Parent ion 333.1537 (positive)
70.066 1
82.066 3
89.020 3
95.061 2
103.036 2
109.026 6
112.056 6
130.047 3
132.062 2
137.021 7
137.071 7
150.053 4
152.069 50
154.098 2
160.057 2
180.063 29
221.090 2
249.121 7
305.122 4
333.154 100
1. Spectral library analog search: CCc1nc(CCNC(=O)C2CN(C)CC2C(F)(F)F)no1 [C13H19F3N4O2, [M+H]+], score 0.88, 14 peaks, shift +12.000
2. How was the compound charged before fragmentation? [M+H]+
3. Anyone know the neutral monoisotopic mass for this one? 332.1460
4. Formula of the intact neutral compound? C14H19F3N4O2
5. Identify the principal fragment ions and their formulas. 249.121 C11H16F3N2O+, 180.063 C7H9F3NO+, 152.069 C6H9F3N+, 137.071 C7H9N2O+, 137.021 C5H4F3O+
6. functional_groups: amide; tertiary amine; pyrrolidine; trifluoromethyl
7. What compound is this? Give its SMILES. C1(C(=O)NC2(c3noc(C)n3)CCC2)CN(C)CC1C(F)(F)F
8. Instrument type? Bruker timsTOF Pro 2
9. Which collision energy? stepped 20/40/60 eV
10. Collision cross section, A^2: 174.7
